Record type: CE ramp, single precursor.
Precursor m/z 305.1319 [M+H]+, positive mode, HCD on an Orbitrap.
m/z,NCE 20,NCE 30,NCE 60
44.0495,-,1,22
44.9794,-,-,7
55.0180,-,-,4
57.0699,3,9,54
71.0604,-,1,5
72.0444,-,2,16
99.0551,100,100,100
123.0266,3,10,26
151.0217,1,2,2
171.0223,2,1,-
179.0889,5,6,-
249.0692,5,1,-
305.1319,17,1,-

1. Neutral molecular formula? C16H20N2O2S
2. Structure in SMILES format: Cc1cc(NC(=O)CSc2ccc(C(C)(C)C)cc2)no1
